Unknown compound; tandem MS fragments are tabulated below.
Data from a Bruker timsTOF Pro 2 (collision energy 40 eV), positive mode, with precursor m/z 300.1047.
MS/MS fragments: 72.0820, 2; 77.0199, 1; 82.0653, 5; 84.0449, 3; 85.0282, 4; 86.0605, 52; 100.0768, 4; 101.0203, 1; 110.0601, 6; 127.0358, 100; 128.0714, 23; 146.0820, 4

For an [M+H]+ ion, the uncharged species has mass 300.1047 - 1.0073 = 299.0974 Da.
Of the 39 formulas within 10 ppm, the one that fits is C14H15F2NO4 (+1.7 ppm, RDBE 7).
How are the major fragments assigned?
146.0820 C6H12NO3+, loss of C8H4F2O
128.0714 C6H10NO2+, loss of C8H6F2O2
127.0358 C7H5F2+, loss of C7H11NO4
110.0601 C6H8NO+, loss of C8H8F2O3
100.0768 C5H10NO+, loss of C9H6F2O3; methylene-morpholinium
86.0605 C4H8NO+, loss of C10H8F2O3
85.0282 C4H5O2+, loss of C10H11F2NO2
82.0653 C5H8N+, loss of C9H8F2O4
Assign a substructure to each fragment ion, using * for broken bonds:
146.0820 *N1CCOC(CC(=O)O)C1
127.0358 *Cc1cccc(F)c1F
100.0768 *CC1CN(*)CCO1
86.0605 *C1CN(*)CCO1
Structure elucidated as O=C(O)CC1CN(C(=O)Cc2cccc(F)c2F)CCO1; its formula is C14H15F2NO4.
